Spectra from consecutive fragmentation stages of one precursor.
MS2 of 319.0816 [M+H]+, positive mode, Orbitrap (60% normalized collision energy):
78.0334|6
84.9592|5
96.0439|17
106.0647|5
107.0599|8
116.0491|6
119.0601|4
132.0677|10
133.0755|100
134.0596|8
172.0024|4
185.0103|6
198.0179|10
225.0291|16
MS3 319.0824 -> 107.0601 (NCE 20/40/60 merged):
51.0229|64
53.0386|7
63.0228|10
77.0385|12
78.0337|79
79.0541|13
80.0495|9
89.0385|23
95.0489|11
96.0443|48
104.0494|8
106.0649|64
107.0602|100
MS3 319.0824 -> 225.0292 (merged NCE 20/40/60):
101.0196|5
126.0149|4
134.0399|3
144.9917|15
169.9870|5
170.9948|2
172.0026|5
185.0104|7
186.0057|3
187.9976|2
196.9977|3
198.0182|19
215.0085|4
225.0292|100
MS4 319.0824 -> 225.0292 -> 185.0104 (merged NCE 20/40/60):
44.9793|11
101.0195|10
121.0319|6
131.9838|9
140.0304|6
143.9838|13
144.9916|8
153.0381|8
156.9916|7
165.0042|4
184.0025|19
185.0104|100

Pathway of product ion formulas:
C15H13F2N4S+ -(C9H6F2N2S)-> C6H7N2+
C15H13F2N4S+ -(C5H6N2)-> C10H7F2N2S+ -(C2H2N)-> C8H5F2NS+
Q: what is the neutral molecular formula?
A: C15H12F2N4S
Q: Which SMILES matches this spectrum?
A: Fc1cc(F)c2nc(NC3CN(c4ccccn4)C3)sc2c1
Q: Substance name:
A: 4,6-difluoro-N-[1-(pyridin-2-yl)azetidin-3-yl]-1,3-benzothiazol-2-amine
